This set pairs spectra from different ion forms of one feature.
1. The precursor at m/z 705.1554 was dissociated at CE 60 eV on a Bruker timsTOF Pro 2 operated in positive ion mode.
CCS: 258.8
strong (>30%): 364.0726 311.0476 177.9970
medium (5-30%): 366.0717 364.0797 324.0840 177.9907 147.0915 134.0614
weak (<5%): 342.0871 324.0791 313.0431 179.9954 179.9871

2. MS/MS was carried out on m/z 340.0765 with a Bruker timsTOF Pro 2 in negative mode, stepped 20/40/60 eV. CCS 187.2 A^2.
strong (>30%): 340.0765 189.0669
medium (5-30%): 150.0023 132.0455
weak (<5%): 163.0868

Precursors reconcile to 341.0831 from 705.1554 as [2M+Na]+, 341.0838 from 340.0765 as [M-H]-.
Q: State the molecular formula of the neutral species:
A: C17H15N3O3S
Q: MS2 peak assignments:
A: from the [M-H]- precursor, 189.0669 C10H9N2O2-; 150.0023 C7H4NOS-; 132.0455 C8H6NO-
Q: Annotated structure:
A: C(=O)(Nc1cc(C(=O)NC)ccc1C)c1csc(-c2ccoc2)n1
